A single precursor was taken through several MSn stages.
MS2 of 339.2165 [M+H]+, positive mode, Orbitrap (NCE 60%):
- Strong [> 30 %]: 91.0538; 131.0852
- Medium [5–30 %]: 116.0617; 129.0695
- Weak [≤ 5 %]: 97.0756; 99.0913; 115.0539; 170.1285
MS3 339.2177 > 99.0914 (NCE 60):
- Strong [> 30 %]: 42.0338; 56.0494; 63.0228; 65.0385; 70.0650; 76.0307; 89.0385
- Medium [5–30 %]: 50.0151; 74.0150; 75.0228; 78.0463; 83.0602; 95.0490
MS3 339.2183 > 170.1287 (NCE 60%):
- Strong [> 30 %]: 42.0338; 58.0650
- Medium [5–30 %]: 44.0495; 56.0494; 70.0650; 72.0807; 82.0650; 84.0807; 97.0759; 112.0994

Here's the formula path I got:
C20H27N4O+ -(C15H16N2O)-> C5H11N2+
Formula	C20H26N4O
Smiles	n1c(C2CC2)noc1C1CN(CC(C)=Cc2ccccc2)CCN1C
Name	2-(3-cyclopropyl-1,2,4-oxadiazol-5-yl)-1-methyl-4-(2-methyl-3-phenylprop-2-en-1-yl)piperazine
